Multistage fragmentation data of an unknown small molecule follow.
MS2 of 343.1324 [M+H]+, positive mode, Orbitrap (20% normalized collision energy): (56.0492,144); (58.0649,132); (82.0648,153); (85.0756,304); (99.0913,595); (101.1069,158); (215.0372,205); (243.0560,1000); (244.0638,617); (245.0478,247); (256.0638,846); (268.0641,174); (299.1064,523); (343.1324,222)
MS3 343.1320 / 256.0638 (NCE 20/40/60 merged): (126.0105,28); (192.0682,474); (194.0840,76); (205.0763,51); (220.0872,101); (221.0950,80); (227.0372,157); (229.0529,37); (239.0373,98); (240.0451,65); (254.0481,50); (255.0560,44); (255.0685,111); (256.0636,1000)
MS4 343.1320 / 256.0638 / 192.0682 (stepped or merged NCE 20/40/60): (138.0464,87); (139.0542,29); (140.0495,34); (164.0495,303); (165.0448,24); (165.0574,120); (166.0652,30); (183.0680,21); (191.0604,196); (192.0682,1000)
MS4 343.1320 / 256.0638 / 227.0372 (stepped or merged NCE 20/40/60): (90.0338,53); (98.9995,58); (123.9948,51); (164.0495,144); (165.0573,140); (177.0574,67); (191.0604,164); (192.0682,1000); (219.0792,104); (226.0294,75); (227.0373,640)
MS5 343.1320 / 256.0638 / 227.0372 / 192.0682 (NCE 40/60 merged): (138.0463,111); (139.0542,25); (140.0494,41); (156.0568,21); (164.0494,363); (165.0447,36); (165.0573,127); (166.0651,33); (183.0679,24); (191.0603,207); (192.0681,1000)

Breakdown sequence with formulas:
C18H20ClN4O+, minus C4H9NO gives C14H11ClN3+, minus CH3ClN gives C13H8N2+
C18H20ClN4O+, minus C4H9NO gives C14H11ClN3+, minus CH3N gives C13H8ClN2+, minus Cl gives C13H8N2+
{"formula": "C18H19ClN4O", "smiles": "C[N+]1([O-])CCN(C2=Nc3cc(Cl)ccc3Nc3ccccc32)CC1", "name": "Clozapine N-oxide"}
